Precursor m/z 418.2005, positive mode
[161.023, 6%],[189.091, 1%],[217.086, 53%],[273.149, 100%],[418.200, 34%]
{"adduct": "[M+H]+", "formula": "C26H27NO4", "smiles": "CC1(C)CC(=O)C2=C(C1)OC1=C(C(=O)CC(C)(C)C1)C2c1cc2ccccc2[nH]c1=O", "instrument": "Orbitrap ID-X", "collision_energy": "stepped or merged NCE 20/30/60"}
